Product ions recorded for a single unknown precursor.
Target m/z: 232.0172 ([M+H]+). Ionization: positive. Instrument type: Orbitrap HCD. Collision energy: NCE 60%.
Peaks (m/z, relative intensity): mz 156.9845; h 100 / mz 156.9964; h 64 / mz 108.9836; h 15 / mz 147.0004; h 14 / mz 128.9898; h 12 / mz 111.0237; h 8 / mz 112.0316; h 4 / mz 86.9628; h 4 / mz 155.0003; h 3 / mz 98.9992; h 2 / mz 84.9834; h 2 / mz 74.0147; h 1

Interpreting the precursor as [M+H]+ gives M = 232.0172 - 1.0073, i.e. 231.0099 Da.
Candidate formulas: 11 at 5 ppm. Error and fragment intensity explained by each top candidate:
C9H7ClFNO3 +0.3 ppm, 71%
C8H7FNO4P +1.1 ppm, 71%
C7H3F2N3O4 +3.3 ppm, 41%
Coverage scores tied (C9H7ClFNO3, C8H7FNO4P); formula set to C9H7ClFNO3 (+0.3 ppm, RDBE 6).
The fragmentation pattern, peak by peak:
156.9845 C7H3ClFO+, loss of glycine (C2H5NO2)
128.9898 C6H3ClF+, loss of C3H5NO3
108.9836 C6H2Cl+, loss of C3H6FNO3
Spectrum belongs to 2-[(2-chloro-6-fluorophenyl)formamido]acetic acid (C9H7ClFNO3); structure given as c1ccc(F)c(C(=O)NCC(=O)O)c1Cl.
